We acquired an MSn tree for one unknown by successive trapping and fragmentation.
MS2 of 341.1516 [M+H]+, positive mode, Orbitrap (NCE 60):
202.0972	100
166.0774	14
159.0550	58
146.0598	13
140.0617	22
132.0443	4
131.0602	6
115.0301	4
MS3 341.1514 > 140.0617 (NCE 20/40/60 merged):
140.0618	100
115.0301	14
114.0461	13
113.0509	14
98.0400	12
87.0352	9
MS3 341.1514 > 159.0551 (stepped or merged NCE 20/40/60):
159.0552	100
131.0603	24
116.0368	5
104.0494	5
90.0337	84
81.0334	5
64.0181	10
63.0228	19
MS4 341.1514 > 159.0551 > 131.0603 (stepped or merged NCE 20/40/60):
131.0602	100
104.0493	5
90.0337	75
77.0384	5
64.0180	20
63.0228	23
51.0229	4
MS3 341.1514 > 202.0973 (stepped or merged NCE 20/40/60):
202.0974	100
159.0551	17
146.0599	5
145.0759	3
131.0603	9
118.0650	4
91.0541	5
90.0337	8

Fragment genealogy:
C17H18FN6O+ -(C11H11N3O)-> C6H7FN3+
C17H18FN6O+ -(C8H11FN4)-> C9H7N2O+ -(CO)-> C8H7N2+
C17H18FN6O+ -(C6H6FN3)-> C11H12N3O+
1. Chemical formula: C17H17FN6O
2. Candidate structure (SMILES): c12ccccc1c(=O)n(C)c(N1CCN(c3ncc(F)cn3)CC1)n2
